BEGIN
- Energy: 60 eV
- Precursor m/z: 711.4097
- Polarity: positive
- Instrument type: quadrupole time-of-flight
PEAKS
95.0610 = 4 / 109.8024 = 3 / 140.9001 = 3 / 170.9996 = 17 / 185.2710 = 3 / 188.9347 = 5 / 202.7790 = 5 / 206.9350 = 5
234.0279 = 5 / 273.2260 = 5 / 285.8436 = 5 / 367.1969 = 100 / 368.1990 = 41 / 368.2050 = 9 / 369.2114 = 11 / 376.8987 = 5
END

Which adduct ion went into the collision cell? [2M+Na]+. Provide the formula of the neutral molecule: C20H28N2O3. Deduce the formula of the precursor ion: C40H56N4NaO6+. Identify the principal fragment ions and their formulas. 95.0610 C5H7N2+. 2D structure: C1CCN(C(=O)C2CCC(C(N)=O)O2)C(CCCc2ccccc2)C1.
